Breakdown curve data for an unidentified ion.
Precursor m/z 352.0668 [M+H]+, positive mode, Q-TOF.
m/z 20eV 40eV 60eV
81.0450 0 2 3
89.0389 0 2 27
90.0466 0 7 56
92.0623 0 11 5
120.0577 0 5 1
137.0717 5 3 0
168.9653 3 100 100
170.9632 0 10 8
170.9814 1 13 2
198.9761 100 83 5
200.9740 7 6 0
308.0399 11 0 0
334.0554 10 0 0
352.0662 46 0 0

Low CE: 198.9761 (C8H8BrO+) most intense. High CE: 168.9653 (C7H6Br+) most intense.
MS2 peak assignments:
334.0554 C15H17BrN3O+; 308.0399 C13H15BrN3O+; 198.9761 C8H8BrO+; 170.9814 C7H8Br+; 168.9653 C7H6Br+; 92.0623 C7H8+; 90.0466 C7H6+; 89.0389 C7H5+
Give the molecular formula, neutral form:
C15H18BrN3O2
Assigned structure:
c1c(Br)ccc(OC)c1CNC1CCOC1c1ccn[nH]1
